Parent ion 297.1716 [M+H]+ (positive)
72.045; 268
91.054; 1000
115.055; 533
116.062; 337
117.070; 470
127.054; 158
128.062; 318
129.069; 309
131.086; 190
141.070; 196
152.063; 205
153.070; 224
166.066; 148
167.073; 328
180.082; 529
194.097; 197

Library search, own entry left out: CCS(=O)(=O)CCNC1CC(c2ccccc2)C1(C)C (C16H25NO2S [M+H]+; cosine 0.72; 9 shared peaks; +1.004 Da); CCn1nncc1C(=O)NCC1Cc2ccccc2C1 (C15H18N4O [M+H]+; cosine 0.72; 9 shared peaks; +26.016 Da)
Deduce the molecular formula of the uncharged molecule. C17H20N4O
Detected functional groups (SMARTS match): amide, benzene ring
Tentative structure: O=C(c1ccc(N2CCc3ccccc3CC2)nn1)N(C)C
Which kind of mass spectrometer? Bruker timsTOF Pro 2
CE: 60 eV
CCS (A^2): 169.9
